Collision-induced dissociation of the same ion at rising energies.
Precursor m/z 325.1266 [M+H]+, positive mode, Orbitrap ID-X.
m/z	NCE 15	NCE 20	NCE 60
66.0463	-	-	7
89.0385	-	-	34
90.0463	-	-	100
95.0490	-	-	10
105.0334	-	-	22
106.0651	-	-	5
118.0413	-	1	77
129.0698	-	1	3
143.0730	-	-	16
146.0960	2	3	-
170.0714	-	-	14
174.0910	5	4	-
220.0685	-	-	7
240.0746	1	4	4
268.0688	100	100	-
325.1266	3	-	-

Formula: C15H15F3N4O
Smiles: C1(NC(=O)c2ccc(Cn3cc(N)c(C(F)(F)F)n3)cc2)CC1
